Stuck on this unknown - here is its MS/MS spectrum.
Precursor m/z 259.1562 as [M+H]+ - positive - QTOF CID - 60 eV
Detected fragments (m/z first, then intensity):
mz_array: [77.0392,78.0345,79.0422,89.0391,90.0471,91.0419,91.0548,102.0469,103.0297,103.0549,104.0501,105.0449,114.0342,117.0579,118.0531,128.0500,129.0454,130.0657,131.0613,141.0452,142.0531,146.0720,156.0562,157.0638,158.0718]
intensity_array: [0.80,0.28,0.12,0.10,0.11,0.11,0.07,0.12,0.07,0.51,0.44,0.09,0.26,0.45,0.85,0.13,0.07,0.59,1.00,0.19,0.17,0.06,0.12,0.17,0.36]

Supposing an [M+H]+ ion, M works out to 259.1562 - 1.0073 = 258.1489 Da.
formula_candidates=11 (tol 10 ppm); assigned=C14H18N4O; error=+3.3 ppm; rdbe=8
Fragment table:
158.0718 C9H8N3+, loss of C5H11NO
141.0452 C9H5N2+, loss of C5H14N2O
131.0613 C8H7N2+, loss of C6H12N2O
118.0531 C7H6N2+, loss of C7H13N2O
78.0345 C5H4N+, loss of C9H15N3O
Best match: c1cncc(-c2n[nH]cc2CNCC2CCOC2)c1 [C14H18N4O]
